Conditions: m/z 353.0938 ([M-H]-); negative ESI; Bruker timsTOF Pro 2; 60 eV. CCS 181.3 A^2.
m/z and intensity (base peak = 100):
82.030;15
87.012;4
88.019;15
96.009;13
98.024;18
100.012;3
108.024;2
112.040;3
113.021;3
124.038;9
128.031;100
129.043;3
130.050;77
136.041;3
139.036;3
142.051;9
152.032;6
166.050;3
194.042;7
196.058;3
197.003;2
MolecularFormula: C16H16F2N2O5. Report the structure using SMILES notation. O=C(O)C1CN(C(=O)C2CC(=O)N(c3cc(F)cc(F)c3)C2)CCO1.
